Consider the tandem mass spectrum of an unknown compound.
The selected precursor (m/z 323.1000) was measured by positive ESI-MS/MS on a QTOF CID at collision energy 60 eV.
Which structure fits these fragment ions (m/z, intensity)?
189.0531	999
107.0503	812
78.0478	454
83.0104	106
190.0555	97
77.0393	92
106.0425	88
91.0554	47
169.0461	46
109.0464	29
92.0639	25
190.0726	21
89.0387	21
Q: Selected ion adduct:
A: [M+H]+
Q: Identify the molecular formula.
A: C16H13F3N2O2
Q: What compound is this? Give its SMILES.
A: Cc1ccn(Cc2ccc(OCC(F)(F)F)cc2)c(=O)c1C#N
